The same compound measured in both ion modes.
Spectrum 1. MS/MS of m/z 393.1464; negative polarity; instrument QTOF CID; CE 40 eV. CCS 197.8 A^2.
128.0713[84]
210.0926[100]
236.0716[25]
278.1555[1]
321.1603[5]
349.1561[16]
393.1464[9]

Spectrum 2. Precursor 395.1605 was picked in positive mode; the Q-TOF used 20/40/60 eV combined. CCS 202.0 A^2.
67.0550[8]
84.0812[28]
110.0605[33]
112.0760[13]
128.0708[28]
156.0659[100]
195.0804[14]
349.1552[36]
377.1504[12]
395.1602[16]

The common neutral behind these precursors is 394.1537 from 393.1464 as [M-H]-; 394.1532 from 395.1605 as [M+H]+.
1. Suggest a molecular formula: C22H22N2O5
2. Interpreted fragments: from the [M-H]- precursor, 349.1561 C21H21N2O3-; 321.1603 C20H21N2O2-; 236.0716 C15H10NO2-; 210.0926 C14H12NO-; 128.0713 C6H10NO2-
3. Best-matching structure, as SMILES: O=C(Nc1cccc(-c2ccc3c(c2)CCO3)c1)C(=O)N1CCC(C(=O)O)CC1
